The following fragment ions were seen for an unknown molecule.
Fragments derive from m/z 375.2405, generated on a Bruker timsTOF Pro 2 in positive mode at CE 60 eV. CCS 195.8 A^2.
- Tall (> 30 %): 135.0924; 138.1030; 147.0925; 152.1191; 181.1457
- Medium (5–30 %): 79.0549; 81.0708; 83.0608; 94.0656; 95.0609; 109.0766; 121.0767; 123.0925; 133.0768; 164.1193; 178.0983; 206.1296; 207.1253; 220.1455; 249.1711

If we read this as [M+H]+, the neutral should be 375.2405 - 1.0073 = 374.2332 Da.
Mass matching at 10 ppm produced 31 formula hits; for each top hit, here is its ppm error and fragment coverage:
C13H30N10OS +2.0 ppm, 100%
C20H30N4O3 +3.8 ppm, 98%
C15H28F2N8O -5.9 ppm, 100%
C14H31N8O2P +6.6 ppm, 100%
Tied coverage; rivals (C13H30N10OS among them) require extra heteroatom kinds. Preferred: C20H30N4O3, +3.8 ppm, RDBE 8.
Going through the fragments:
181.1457 C9H17N4+, loss of C11H14O3
152.1191 C8H14N3+, loss of C12H17NO3
147.0925 C9H11N2+, loss of C11H20N2O3
138.1030 C7H12N3+, loss of C13H19NO3
135.0924 C8H11N2+, loss of C12H20N2O3
Assign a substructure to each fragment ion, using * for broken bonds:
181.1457 *NCC1CN(*)CC1c1cncn1C
152.1191 *C1CN(*)CC1c1cncn1C
Verdict: Cn1cncc1C1CN(C(=O)CC2(O)CCCC2)CC1CNC(=O)C1CC1 (formula C20H30N4O3).
